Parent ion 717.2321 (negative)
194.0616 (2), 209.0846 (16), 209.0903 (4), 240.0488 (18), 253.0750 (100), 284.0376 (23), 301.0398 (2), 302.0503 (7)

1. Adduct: [2M-H]-
2. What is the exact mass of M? 359.1191
3. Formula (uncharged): C19H21NO4S
4. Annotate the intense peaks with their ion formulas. 302.0503 C15H12NO4S-; 284.0376 C15H10NO3S-; 240.0488 C14H10NOS-
5. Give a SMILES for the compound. CC(C)(C)S(=O)Cc1cccc(NC(=O)c2ccc(C(=O)O)cc2)c1
6. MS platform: Bruker timsTOF Pro 2
7. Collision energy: 60 eV
8. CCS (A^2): 279.6
